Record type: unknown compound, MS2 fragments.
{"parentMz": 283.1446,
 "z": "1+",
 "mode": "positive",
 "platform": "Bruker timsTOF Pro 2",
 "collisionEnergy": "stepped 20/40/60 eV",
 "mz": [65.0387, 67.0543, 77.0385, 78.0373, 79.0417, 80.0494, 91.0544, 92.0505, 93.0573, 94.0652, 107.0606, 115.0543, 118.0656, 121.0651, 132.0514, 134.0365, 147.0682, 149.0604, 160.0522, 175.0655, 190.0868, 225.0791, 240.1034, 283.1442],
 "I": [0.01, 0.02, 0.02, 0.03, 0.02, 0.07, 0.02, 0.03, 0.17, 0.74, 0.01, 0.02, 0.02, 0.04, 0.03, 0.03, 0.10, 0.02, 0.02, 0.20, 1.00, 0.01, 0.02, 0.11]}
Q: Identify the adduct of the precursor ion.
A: [M+H]+
Q: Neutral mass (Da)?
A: 282.1368
Q: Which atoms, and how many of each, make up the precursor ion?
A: C17H19N2O2+
Q: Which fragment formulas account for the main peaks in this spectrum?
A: 190.0868 C11H12NO2+; 94.0652 C6H8N+; 93.0573 C6H7N+
Q: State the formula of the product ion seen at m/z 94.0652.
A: C6H8N+
Q: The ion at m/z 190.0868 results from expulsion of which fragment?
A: C6H7N
Q: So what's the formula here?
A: C17H18N2O2
Q: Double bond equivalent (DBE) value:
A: 10
Q: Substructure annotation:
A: methoxy; secondary amine; benzene ring; pyridine; furan
Q: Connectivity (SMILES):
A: COc1cccc2cc(C(C)NCc3cccnc3)oc12
